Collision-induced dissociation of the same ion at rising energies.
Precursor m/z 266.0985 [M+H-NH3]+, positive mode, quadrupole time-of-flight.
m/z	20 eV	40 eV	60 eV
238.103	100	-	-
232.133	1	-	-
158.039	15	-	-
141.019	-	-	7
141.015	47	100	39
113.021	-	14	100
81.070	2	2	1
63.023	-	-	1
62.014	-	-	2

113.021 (C6H3F2+) becomes the base peak at high energy, while 238.103 (C13H14F2NO+) holds that role at low energy.
Fragments	238.103 C13H14F2NO+, 141.015 C7H3F2O+, 113.021 C6H3F2+
Formula	C14H16F2N2O2
Smiles	NC(=O)C1(NC(=O)c2cc(F)ccc2F)CCCCC1
Name	N-(1-carbamoylcyclohexyl)-2,5-difluorobenzamide
